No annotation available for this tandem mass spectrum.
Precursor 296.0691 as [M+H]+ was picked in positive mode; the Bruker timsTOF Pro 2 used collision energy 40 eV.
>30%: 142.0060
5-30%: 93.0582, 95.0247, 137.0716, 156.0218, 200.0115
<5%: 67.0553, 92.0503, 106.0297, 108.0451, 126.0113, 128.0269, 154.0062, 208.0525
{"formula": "C14H14ClNO4", "groups": "carboxylic acid; amide; benzene ring; aryl chloride", "smiles": "O=C(Nc1ccc(OCC(=O)O)c(Cl)c1)C1CC=CC1", "name": "2-[2-chloro-4-(cyclopent-3-ene-1-amido)phenoxy]acetic acid"}
